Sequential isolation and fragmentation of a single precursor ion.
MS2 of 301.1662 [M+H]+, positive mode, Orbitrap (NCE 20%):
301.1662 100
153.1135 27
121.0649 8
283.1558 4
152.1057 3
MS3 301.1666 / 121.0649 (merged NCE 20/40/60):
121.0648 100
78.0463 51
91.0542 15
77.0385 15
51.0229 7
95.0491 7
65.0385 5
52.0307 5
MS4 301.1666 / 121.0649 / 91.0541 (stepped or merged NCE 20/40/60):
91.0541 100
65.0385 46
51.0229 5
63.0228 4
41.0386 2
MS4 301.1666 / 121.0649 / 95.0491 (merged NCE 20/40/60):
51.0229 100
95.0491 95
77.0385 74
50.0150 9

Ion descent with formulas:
C16H21N4O2+, minus C8H12N4O gives C8H9O+, minus CH2O gives C7H7+
C16H21N4O2+, minus C8H12N4O gives C8H9O+, minus C2H2 gives C6H7O+
FORMULA: C16H20N4O2
SMILES: COc1ccc(CC(=O)NCc2ccnc(N(C)C)n2)cc1
